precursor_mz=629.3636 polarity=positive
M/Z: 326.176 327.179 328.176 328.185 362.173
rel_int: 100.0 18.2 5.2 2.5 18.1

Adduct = [2M+Na]+
Formula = C15H29NO3S
Precursor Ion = C30H58N2NaO6S2+
Fragments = 326.176 C15H29NNaO3S+
Instrument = Bruker timsTOF Pro 2
Collision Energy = 20/40/60 eV combined
Ccs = 263.7
